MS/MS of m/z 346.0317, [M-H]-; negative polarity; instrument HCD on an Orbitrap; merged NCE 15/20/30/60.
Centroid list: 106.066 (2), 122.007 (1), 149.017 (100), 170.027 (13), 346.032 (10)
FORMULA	C15H13N3O3S2
SMILES	Cc1ccc(S(=O)(=O)NC(=O)Nc2nc3ccccc3s2)cc1
